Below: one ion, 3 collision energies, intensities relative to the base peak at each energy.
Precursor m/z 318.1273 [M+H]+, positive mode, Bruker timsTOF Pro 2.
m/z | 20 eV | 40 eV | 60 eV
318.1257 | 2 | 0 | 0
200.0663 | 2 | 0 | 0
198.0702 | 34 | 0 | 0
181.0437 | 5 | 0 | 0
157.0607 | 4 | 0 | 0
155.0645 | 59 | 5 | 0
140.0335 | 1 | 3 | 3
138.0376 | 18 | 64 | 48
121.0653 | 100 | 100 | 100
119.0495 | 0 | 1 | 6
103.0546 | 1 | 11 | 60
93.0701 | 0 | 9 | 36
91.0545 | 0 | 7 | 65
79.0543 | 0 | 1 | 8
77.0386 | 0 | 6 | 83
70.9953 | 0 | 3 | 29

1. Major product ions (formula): 198.0702 C8H12N3OS+; 155.0645 C7H11N2S+; 138.0376 C7H8NS+; 121.0653 C8H9O+; 103.0546 C8H7+; 93.0701 C7H9+; 91.0545 C7H7+; 77.0386 C6H5+
2. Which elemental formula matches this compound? C16H19N3O2S
3. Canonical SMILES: O=C(NCc1csc(C2CC2)n1)NC1CCCc2occc21
